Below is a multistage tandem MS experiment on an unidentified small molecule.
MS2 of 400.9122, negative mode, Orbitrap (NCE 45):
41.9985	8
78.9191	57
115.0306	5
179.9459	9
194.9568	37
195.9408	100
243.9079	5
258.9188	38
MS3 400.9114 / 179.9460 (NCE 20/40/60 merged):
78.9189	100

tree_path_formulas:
C12H7BrClN4O3S-, minus C5H4ClN3O3S gives C7H3BrN-
Question: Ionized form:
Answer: [M-H]-
Question: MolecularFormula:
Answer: C12H8BrClN4O3S
Question: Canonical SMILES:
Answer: N#Cc1cc(Br)cc(S(=O)(=O)NC(=O)Cn2cc(Cl)cn2)c1
